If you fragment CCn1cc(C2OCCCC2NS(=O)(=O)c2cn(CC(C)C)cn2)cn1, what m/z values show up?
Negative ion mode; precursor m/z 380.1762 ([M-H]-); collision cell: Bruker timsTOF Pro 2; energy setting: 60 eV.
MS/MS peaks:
77.9654 282
81.0335 77
95.0611 62
123.0931 999
146.0028 326
187.0519 70
187.0573 120
202.0646 404
CCS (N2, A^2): 192.9
